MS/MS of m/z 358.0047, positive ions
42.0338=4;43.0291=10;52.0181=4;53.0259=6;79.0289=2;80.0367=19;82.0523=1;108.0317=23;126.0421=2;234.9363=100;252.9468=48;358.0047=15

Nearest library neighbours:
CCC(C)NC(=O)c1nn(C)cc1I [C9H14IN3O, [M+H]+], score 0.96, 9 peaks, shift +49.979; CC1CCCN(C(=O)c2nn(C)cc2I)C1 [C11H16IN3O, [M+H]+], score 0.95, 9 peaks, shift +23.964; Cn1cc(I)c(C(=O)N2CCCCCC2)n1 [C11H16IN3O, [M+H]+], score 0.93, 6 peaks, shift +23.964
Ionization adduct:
[M+H]+
Top-ranked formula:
C12H12IN3O2
Translate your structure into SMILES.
COc1cccc(NC(=O)c2nn(C)cc2I)c1
Instrument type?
Orbitrap ID-X, MSn scans merged into one pseudo-MS2
Collision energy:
NCE 20/30/40/60 merged
